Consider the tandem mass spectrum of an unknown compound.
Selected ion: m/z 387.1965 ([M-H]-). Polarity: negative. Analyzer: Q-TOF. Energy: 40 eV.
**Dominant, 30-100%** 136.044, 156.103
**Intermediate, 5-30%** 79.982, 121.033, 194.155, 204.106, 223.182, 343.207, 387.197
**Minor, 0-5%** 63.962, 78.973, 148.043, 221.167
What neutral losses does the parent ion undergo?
CO2 (carbon dioxide) to 343.207
Formula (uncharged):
C18H32N2O5S
Output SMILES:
CCCCS(=O)(=O)N1CCC(C(=O)NC2(C(=O)O)CCC(C)CC2)CC1
